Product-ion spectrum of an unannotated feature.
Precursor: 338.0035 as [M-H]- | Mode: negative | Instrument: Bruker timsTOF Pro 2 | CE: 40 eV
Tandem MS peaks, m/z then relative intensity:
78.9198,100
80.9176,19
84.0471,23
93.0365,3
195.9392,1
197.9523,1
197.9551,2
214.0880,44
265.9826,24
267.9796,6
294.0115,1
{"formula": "C14H14BrNO4", "smiles": "O=C(O)C1(C(=O)NC2CCOc3c(Br)cccc32)CC1", "name": "1-[(8-bromo-3,4-dihydro-2H-1-benzopyran-4-yl)carbamoyl]cyclopropane-1-carboxylic acid"}
